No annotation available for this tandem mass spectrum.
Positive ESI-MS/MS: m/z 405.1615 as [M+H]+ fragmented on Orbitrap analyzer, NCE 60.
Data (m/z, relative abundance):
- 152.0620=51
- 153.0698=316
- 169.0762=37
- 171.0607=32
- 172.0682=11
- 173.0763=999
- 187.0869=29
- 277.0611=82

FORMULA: C24H21FN2O3
NAME: ONO-AE3-208
SMILES: CC(C(=O)Nc1cc(C#N)ccc1CCCC(=O)O)c1ccc(F)c2ccccc12
